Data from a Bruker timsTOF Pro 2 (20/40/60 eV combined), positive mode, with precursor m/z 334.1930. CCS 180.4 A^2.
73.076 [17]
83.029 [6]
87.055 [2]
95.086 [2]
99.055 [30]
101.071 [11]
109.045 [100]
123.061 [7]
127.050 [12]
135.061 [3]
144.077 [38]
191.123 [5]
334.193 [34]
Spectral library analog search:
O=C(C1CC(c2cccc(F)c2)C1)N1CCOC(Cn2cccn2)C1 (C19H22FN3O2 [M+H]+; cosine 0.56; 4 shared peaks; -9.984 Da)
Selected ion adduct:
[M+H]+
Which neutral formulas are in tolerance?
C20H28ClNO (-0.7 ppm), C18H24FN3O2 (+1.4 ppm), C17H29ClFNO2 (-4.1 ppm), C16H23F4N3 (+8.7 ppm); 25 CHNOPSFCl formulas within 10 ppm
Give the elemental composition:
C18H24FN3O2
Product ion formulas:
144.077 C5H10N3O2+, 127.050 C5H7N2O2+, 109.045 C7H6F+, 99.055 C4H7N2O+, 73.076 C3H9N2+
RDBE:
8
What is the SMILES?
O=C1CN(C(=O)NCC2(c3ccc(F)cc3)CCCCC2)CCN1
Substance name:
N-{[1-(4-fluorophenyl)cyclohexyl]methyl}-3-oxopiperazine-1-carboxamide
